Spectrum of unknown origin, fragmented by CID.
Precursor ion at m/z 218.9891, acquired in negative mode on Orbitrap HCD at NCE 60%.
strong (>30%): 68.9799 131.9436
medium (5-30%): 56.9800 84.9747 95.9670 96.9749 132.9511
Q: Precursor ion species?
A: [M-H]-
Q: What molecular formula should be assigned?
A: C8H9ClO3S
Q: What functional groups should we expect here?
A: carboxylic acid, thiophene, aryl chloride
Q: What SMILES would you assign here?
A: CC(C)Oc1cc(C(=O)O)sc1Cl
